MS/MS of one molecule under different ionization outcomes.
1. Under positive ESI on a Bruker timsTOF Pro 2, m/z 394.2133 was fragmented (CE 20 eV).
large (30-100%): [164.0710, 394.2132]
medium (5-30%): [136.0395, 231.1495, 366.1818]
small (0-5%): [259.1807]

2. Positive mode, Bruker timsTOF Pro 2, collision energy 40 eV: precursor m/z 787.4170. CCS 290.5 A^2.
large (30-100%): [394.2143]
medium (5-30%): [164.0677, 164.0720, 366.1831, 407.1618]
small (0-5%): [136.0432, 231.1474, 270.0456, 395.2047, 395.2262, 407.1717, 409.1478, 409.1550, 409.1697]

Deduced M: 393.2060 from 394.2133 as [M+H]+; 393.2049 from 787.4170 as [2M+H]+.
Give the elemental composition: C23H27N3O3. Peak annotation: from the [2M+H]+ precursor, 394.2143 C23H28N3O3+; 366.1831 C21H24N3O3+; 231.1474 C14H19N2O+; 164.0720 C9H10NO2+. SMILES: CCOc1nc(C)ccc1C(=O)N1CCC(c2c[nH]c3ccc(OC)cc23)CC1. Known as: 3-[1-(2-ethoxy-6-methylpyridine-3-carbonyl)piperidin-4-yl]-5-methoxy-1H-indole.
